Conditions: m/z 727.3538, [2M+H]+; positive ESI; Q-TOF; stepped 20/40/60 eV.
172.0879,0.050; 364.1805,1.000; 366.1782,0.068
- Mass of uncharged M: 363.1729
- What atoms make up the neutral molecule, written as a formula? C17H25N5O2S
- Structure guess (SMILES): O=S(=O)(N1CCCCCC1)N(C)C(C)c1ccc(-n2cncn2)cc1
